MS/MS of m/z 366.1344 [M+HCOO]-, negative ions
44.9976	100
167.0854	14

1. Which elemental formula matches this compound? C20H19NO3
2. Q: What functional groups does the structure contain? amide; alcohol; benzene ring; furan
3. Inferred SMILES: O=C(Cc1ccc(-c2ccccc2)cc1)NCC(O)c1ccoc1
4. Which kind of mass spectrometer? Orbitrap ID-X
5. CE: 60% (normalized)
